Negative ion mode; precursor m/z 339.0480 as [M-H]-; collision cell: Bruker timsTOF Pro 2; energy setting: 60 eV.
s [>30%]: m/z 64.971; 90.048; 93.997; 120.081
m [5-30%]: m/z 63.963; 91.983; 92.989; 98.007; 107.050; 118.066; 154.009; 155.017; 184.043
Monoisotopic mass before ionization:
340.0551
Which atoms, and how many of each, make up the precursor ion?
C14H15N2O4S2-
Formula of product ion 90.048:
C7H6-
Precursor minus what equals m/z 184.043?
C6H5NO2S
Which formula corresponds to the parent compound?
C14H16N2O4S2
Compound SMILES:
Cc1ncc(CN(C)S(=O)(=O)c2ccc(C(=O)O)c(C)c2)s1
